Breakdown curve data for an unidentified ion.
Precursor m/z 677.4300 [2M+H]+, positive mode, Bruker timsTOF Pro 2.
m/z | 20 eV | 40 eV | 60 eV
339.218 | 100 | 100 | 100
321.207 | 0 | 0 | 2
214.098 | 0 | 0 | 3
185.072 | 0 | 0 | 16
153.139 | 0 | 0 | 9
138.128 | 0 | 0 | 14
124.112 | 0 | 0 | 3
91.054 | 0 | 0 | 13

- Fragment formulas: 339.218 C20H27N4O+, 185.072 C11H9N2O+, 138.128 C9H16N+, 91.054 C7H7+
- Deduce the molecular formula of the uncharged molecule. C20H26N4O
- Candidate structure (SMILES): n1c(C(=O)N2CCC3(CCCN(C)C3)C2)ccn1Cc1ccccc1
- Record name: 2-(1-benzyl-1H-pyrazole-3-carbonyl)-7-methyl-2,7-diazaspiro[4.5]decane
